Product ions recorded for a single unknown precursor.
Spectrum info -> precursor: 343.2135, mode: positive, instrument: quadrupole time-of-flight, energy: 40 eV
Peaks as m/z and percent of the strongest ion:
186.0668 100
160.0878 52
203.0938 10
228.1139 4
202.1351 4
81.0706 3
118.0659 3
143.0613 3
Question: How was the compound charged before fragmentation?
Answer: [M+H]+
Question: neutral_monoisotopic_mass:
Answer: 342.2056
Question: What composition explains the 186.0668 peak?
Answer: C10H8N3O+
Question: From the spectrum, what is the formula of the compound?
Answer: C19H26N4O2
Question: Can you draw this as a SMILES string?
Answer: CC(C)n1nc(-c2ccccc2)cc1NC(=O)NC1CCC(O)CC1
